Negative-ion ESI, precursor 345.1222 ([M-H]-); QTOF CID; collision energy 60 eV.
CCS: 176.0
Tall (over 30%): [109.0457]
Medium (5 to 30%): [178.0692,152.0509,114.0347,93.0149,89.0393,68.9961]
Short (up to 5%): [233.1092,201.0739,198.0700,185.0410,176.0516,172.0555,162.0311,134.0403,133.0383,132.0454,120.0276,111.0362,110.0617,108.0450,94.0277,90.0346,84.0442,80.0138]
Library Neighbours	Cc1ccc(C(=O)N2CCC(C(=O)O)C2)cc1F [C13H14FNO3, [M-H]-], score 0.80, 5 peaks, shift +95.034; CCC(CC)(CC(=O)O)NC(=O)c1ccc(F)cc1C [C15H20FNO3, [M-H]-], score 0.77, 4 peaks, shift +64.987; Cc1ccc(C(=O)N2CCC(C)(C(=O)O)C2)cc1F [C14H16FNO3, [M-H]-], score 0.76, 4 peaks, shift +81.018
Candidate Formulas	C16H18F4N2O2 (-2.8 ppm), C22H16F2N2 (+3.8 ppm), C14H18N8OS (-8.5 ppm); 78 CHNOPSFCl formulas within 10 ppm
Formula	C16H18F4N2O2
Fragments	109.0457 C7H6F-, 89.0393 C7H5-, 68.9961 CF3-
Rdbe	7
Groups	amide; benzene ring; piperidine; trifluoromethyl; aryl fluoride
Smiles	CC(=O)N1CC(NC(=O)c2cc(F)ccc2C)CCC1C(F)(F)F
